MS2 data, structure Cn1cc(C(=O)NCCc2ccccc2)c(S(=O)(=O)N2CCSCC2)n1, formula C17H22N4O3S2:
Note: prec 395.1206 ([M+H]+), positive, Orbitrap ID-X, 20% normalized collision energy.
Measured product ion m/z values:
ProductMz | 81.033 | 101.029 | 105.070 | 111.026 | 191.052 | 207.077 | 219.076 | 249.069 | 274.032 | 292.075 | 317.096 | 395.121
rel_int | 70 | 12 | 17 | 14 | 22 | 15 | 11 | 15 | 20 | 100 | 48 | 56
ann | - | C4H7NS+ | C8H9+ | - | - | - | - | - | C9H12N3O3S2+ | C13H14N3O3S+ | - | C17H23N4O3S2+
